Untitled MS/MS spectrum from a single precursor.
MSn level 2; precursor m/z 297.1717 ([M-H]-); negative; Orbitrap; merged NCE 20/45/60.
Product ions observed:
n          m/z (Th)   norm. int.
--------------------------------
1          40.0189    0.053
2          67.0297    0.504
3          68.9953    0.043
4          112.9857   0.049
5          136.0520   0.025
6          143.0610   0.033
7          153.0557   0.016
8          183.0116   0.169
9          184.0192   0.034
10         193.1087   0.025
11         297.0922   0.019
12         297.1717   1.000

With [M-H]- as the ion type, we get M = 297.1717 + 1.0073 = 298.1790.
formula_candidates=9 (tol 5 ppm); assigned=C17H22N4O; error=-1.3 ppm; rdbe=9
Given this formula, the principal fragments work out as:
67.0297 C3H3N2-, loss of C14H18N2O
40.0189 C2H2N-, loss of C15H19N3O
Observed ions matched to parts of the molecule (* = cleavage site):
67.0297 *c1ccn[nH]1
Our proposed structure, O=C(NC1CCN(CCc2ccccc2)CC1)c1ccn[nH]1, matches the formula C17H22N4O.
